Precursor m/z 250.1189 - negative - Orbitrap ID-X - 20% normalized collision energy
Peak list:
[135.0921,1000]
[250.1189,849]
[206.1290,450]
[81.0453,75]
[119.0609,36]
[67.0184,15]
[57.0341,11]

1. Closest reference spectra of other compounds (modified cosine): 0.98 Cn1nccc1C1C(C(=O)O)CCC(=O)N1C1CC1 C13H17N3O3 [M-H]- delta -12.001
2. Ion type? [M-H]-
3. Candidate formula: C12H17N3O3
4. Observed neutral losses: CO2 (carbon dioxide) to 206.1290
5. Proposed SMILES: CCN1C(=O)CCC(C(=O)O)C1c1ccnn1C
